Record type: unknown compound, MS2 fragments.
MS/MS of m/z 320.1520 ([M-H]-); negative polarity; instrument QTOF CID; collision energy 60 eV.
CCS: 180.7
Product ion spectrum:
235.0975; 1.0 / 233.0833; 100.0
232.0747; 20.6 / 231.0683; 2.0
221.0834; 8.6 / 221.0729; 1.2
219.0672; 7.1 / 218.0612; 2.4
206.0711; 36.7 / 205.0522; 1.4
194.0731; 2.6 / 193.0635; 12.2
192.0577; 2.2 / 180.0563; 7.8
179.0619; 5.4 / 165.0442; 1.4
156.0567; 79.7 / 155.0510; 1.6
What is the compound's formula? C18H19N5O. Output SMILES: Cc1cc(NCC(C)(C)C(N)=O)n2c(nc3ccccc32)c1C#N.
